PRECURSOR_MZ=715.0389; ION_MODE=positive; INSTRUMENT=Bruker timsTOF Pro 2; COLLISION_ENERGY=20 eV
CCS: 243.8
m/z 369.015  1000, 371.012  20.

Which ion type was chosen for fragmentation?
[2M+Na]+
Chemical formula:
C16H11FN2O2S2
